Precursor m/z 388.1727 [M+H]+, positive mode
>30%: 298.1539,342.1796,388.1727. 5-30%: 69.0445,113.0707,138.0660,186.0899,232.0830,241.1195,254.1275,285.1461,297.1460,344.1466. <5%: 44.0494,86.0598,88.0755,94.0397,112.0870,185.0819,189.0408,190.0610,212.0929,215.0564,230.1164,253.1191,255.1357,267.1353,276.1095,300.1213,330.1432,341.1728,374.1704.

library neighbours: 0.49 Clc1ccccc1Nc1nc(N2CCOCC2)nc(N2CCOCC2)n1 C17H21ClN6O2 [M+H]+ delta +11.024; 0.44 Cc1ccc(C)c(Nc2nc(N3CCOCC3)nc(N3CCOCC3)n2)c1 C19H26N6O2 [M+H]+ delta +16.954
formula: C17H21N7O4
smiles: C1CN(c2nc(Nc3ccc([N+](=O)[O-])cc3)nc(N3CCOCC3)n2)CCO1
instrument: Orbitrap ID-X
collision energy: stepped or merged NCE 20/60
